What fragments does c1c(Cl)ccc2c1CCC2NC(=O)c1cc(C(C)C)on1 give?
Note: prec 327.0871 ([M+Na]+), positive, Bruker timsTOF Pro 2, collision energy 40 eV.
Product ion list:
151.0322 [100] [C9H8Cl+]; 169.0537 [16]; 116.0646 [14] [C9H8+]; 153.1262 [5]; 116.0578 [4]; 218.1089 [2]
CCS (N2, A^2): 269.5
